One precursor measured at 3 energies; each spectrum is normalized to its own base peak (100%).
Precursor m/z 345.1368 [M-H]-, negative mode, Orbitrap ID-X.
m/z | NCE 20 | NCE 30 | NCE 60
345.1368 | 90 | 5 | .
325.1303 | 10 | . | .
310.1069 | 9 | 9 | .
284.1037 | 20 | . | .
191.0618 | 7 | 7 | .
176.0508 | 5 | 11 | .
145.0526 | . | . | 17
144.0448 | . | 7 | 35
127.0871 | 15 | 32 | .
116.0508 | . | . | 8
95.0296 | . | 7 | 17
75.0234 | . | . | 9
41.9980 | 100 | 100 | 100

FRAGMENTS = 325.1303 C17H17N4O3-, 284.1037 C15H14N3O3-, 127.0871 C6H11N2O-, 95.0296 C6H4F-, 41.9980 CNO-
FORMULA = C17H19FN4O3
SMILES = Cc1c(NC(=O)N2CC(=O)N(C)C(C)C2)noc1-c1ccccc1F
